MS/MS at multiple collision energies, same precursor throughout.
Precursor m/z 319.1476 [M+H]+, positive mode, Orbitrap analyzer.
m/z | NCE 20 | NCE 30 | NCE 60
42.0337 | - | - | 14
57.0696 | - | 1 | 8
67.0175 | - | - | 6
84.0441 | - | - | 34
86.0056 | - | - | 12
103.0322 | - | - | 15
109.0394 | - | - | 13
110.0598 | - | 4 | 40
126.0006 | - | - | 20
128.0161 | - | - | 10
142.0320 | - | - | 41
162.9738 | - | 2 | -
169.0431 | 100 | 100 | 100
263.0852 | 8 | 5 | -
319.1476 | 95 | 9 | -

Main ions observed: 169.0431 C7H9N2OS+, 126.0006 C5H4NOS+, 109.0394 C5H5N2O+. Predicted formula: C17H22N2O2S. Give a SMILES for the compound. Cc1cc(=O)nc(SCCOc2ccc(C(C)(C)C)cc2)[nH]1.
